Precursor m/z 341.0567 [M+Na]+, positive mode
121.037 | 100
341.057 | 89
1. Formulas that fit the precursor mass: C15H14N2O4S (+0.2 ppm), C14H12FN4O2P (-2.2 ppm), C11H18F3O3PS (+2.6 ppm); 42 CHNOPSFCl formulas within 5 ppm
2. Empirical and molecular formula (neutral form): C15H14N2O4S
3. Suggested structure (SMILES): CN(C)c1oc(-c2ccco2)nc1S(=O)(=O)c1ccccc1
4. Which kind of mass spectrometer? Orbitrap ID-X
5. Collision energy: NCE 20
